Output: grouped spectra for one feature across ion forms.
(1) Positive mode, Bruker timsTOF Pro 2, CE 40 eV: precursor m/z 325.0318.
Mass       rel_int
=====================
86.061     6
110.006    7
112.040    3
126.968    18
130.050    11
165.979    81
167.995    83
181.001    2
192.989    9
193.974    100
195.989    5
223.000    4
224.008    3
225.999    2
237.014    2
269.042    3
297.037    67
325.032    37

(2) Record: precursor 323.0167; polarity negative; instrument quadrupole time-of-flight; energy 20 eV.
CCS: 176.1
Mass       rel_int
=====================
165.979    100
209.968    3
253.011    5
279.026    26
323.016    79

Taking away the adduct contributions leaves 324.0245 from 325.0318 as [M+H]+; 324.0240 from 323.0167 as [M-H]-.
Q: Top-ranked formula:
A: C13H12N2O4S2
Q: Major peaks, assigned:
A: from the [M-H]- precursor, 279.026 C12H11N2O2S2-, 253.011 C10H9N2O2S2-, 165.979 C7H4NS2-
Q: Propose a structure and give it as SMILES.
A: O=C(O)C1CN(C(=O)c2cnc(-c3cccs3)s2)CCO1
